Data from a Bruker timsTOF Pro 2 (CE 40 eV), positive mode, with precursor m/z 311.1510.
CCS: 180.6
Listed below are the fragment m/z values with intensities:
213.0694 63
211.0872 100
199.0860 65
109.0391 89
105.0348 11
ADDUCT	[M+H-CH3OH]+
CANDIDATE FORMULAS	C18H22N4O3 (+2.2 ppm), C16H24F2N4S (+2.8 ppm), C14H28ClFN2O4 (-6.5 ppm); 46 CHNOPSFCl formulas within 10 ppm
FORMULA	C18H22N4O3
PRECURSOR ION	C17H19N4O2+
SMILES	o1nc(C2(OC)CCC2)nc1-c1ccc(CN2CCNC(=O)C2)cc1
NAME	4-({4-[3-(1-methoxycyclobutyl)-1,2,4-oxadiazol-5-yl]phenyl}methyl)piperazin-2-one
